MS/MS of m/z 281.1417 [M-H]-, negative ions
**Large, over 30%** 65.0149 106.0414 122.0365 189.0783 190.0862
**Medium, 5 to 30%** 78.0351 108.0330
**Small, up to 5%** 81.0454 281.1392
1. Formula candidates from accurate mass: C14H23N2O2P (-2.6 ppm), C16H18N4O (+3.2 ppm), C8H22N6O3S (+5.6 ppm), C13H24F2O2S (+8.8 ppm); 20 CHNOPSFCl formulas within 10 ppm
2. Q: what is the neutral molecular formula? C16H18N4O
3. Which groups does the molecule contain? benzene ring, pyrazole
4. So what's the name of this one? 3-(2-methyl-1-phenylpropan-2-yl)-5-(5-methyl-1H-pyrazol-3-yl)-1,2,4-oxadiazole
5. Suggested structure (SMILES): Cc1cc(-c2nc(C(C)(C)Cc3ccccc3)no2)n[nH]1
6. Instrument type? Bruker timsTOF Pro 2
7. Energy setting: 40 eV
8. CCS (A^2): 175.2
